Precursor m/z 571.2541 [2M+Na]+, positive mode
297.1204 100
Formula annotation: C15H18N2O3
Label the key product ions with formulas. 297.1204 C15H18N2NaO3+
MS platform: Bruker timsTOF Pro 2
Which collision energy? 20/40/60 eV combined
Collision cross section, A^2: 239.4
